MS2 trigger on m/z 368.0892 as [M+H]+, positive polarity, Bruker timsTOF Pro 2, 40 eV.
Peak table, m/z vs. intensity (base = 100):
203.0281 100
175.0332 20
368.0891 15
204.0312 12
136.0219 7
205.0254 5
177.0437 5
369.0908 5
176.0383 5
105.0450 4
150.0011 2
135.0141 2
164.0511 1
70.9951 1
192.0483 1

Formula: C19H17N3OS2
Name: 5-[4-methyl-2-(pyridin-2-yl)-1,3-thiazole-5-carbonyl]-2,3,4,5-tetrahydro-1,5-benzothiazepine
Smiles: Cc1nc(-c2ccccn2)sc1C(=O)N1CCCSc2ccccc21
